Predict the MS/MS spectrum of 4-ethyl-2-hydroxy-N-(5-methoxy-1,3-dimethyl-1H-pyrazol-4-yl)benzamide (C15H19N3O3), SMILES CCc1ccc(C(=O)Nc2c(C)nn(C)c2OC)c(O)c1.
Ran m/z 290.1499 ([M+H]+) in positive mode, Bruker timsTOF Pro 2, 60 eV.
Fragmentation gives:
69.0458; I=30 / 77.0394; I=58 / 83.0607; I=29 / 86.0481; I=13 / 91.0547; I=35 / 103.0547; I=32 / 111.0554; I=18 / 126.0666; I=15 / 127.0750; I=100 / 134.0365; I=20 / 142.0983; I=17 / 149.0604; I=83
